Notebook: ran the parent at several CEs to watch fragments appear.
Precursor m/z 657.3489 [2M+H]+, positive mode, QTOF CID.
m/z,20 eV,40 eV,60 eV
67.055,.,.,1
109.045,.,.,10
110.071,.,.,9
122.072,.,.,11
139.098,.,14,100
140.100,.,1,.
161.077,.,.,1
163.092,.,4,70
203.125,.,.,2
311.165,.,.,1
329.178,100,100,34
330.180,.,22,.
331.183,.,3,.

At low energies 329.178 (C18H22FN4O+) dominates the spectrum; 139.098 (C6H11N4+) does so at high energies.
Assigned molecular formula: C18H21FN4O
Top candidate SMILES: O=C(NCc1nncn1C1CC1)C1(c2cccc(F)c2)CCCC1
